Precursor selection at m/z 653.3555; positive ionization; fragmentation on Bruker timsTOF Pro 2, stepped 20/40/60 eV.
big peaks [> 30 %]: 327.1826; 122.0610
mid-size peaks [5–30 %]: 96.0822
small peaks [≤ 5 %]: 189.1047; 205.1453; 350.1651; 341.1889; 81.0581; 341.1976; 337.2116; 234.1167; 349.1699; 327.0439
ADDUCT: [2M+H]+
FORMULA: C18H22N4O2
RDBE: 10
GROUPS: amide, lactam, pyridine
SMILES: Cc1ccn(C)c1C(=O)NCC1CC(=O)N(C)C1c1ccncc1
